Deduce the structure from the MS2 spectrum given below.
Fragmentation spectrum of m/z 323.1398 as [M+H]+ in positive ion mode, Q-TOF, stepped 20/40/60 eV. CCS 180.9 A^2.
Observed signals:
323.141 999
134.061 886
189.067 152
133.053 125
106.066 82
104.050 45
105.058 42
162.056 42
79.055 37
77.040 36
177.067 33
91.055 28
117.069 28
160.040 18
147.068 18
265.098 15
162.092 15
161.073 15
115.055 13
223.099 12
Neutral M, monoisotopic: 322.1317
What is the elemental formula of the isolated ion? C19H19N2O3+
Which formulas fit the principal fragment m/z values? 189.067 C10H9N2O2+, 134.061 C8H8NO+, 133.053 C8H7NO+, 106.066 C7H8N+, 104.050 C7H6N+
Composition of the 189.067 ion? C10H9N2O2+
Q: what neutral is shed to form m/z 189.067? C9H10O
Can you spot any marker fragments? 91.055 = benzyl/tropylium, 77.040 = phenyl
Q: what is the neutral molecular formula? C19H18N2O3
How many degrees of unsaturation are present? 12
Functional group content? amide, benzene ring, pyridine, furan
Output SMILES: C1OCCC(c2ccccc2)N1C(=O)c1cc2nc(C)ccc2o1
